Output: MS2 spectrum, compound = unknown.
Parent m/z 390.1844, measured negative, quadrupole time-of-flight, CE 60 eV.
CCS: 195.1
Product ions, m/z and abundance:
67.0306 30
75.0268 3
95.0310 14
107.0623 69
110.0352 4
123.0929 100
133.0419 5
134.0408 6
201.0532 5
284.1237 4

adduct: [M+HCOO]-
formula: C19H24FN3O2
smiles: CC(C)(C)n1cc(C(=O)NC2(c3cccc(F)c3)CCOCC2)cn1
name: 1-tert-butyl-N-[4-(3-fluorophenyl)oxan-4-yl]-1H-pyrazole-4-carboxamide
